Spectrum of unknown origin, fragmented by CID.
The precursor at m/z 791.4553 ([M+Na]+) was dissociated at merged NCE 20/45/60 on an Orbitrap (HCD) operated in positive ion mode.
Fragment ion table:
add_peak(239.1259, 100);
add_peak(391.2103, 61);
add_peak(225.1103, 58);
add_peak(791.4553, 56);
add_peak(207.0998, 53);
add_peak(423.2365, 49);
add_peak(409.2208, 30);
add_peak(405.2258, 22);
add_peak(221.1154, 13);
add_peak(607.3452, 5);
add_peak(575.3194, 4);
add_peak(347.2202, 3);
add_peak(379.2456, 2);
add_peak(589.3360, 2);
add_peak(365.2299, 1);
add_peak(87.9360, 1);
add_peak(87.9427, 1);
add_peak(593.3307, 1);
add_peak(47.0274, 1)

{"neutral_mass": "768.4660", "precursor_ion": "C41H68NaO13+", "formula": "C41H68O13", "class": "Carboxylic acids and derivatives / Tetracarboxylic acids and derivatives", "groups": "carboxylic acid, ester, alcohol", "smiles": "CCC(O)CC1CCC(C(C)C(=O)OC(C)CC2CCC(C(C)C(=O)OC(C)CC3CCC(C(C)C(=O)OC(C)CC4CCC(C(C)C(=O)O)O4)O3)O2)O1"}
